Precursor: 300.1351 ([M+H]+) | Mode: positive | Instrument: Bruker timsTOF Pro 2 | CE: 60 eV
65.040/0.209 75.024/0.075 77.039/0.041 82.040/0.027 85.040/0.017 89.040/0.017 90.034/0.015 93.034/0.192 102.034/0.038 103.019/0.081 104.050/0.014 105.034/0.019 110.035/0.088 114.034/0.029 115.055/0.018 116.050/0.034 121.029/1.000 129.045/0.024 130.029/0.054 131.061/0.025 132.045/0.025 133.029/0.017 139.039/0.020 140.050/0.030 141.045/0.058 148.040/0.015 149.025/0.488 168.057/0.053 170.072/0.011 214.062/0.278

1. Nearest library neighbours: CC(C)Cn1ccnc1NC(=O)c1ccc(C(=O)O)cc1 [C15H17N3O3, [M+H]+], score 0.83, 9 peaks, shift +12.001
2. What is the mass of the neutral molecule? 299.1270
3. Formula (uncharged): C16H17N3O3
4. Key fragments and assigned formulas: 214.062 C11H8N3O2+; 149.025 C8H5O3+; 121.029 C7H5O2+
5. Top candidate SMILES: O=C(O)c1cccc(C(=O)Nc2ccnn2CC2CCC2)c1
